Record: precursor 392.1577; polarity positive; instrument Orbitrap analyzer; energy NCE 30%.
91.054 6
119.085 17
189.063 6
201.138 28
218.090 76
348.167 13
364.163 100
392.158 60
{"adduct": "[M+H]+", "neutral_mass": "391.1508", "formula": "C20H20F3N3O2", "fragments": "364.163 C19H21F3N3O+; 218.090 C9H11F3N3+; 201.138 C13H17N2+", "neutral_losses": "CO (carbon monoxide) to 364.163", "smiles": "CCC(C(=O)N1CCN(c2ccnc(C(F)(F)F)c2)C(=O)C1)c1ccccc1"}
